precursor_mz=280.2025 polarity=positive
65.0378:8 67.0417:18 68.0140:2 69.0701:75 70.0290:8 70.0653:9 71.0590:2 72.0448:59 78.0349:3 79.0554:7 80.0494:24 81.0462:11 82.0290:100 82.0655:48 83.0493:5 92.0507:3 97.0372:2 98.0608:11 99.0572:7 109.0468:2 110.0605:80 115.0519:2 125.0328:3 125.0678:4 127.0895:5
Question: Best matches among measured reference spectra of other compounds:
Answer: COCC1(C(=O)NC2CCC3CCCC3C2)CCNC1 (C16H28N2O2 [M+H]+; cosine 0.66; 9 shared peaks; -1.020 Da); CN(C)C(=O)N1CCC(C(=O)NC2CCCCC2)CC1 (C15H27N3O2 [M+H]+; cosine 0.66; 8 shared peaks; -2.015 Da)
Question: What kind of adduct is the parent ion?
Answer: [M+H]+
Question: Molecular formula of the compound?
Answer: C15H25N3O2
Question: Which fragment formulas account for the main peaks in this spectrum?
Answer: 110.0605 C6H8NO+, 82.0290 C4H4NO+, 69.0701 C5H9+
Question: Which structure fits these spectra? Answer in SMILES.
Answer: CCc1cc(CNC(=O)NC(C)C2CCCCC2)on1
Question: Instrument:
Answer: Bruker timsTOF Pro 2
Question: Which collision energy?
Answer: 60 eV
Question: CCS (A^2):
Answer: 172.4
